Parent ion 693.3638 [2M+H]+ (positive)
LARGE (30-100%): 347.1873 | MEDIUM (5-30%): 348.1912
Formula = C21H22N4O
Fragments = 347.1873 C21H23N4O+
Instrument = Bruker timsTOF Pro 2
Collision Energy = 20 eV
Ccs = 263.3
